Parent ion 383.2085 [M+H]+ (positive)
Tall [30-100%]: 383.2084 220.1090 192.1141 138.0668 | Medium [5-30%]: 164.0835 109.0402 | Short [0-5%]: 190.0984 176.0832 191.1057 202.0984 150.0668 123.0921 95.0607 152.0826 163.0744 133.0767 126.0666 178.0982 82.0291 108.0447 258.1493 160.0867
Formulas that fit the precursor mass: C21H26N4O3 (+1.9 ppm), C15H28F2N4O5 (-4.1 ppm), C19H23FN8 (-4.6 ppm), C26H26N2O (-8.6 ppm), C11H30N10OS2 (-8.7 ppm); 62 CHNOPSFCl formulas within 10 ppm. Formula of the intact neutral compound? C21H26N4O3. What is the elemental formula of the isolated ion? C21H27N4O3+. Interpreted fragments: 220.1090 C11H14N3O2+; 192.1141 C10H14N3O+; 190.0984 C10H12N3O+; 176.0832 C9H10N3O+; 164.0835 C8H10N3O+; 138.0668 C6H8N3O+; 109.0402 C5H5N2O+. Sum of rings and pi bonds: 11. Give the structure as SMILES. CCC1CN(C(=O)C2CCN(c3nccc(OC)n3)CC2)c2ccccc2O1. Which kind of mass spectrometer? Bruker timsTOF Pro 2. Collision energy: stepped 20/40/60 eV. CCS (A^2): 192.3.
